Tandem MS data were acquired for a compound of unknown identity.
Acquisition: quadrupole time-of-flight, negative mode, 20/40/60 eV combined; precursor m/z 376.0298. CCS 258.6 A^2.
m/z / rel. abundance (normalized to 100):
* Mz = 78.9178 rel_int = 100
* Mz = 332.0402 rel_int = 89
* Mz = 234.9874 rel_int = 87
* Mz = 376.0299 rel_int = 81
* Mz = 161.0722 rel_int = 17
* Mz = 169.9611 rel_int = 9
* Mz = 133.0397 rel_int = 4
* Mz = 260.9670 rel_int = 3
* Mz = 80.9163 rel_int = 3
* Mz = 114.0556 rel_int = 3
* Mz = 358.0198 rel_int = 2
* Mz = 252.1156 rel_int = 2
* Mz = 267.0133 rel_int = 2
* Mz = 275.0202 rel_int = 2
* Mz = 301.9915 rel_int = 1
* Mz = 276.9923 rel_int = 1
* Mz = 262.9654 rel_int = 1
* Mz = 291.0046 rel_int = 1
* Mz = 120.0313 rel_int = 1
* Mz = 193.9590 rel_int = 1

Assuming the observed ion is [M-H]-, M is 376.0298 + 1.0073 = 377.0371 Da.
Elemental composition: C16H16BrN3O3, -1.1 ppm, RDBE 10.
What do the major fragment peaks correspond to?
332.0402 C15H15BrN3O-, loss of carbon dioxide (CO2)
234.9874 C10H8BrN2-, loss of C6H7NO3
161.0722 C9H9N2O-, loss of C7H6BrNO2
78.9178 Br-, loss of C16H15N3O3; bromide
These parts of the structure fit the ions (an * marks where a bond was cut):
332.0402 *CN(C(=O)c1cnn(-c2ccc(Br)cc2)c1C)C1CC1
234.9874 *c1cnn(-c2ccc(Br)cc2)c1C
The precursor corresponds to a C16H16BrN3O3 species with structure Cc1c(C(=O)N(CC(=O)O)C2CC2)cnn1-c1ccc(Br)cc1.
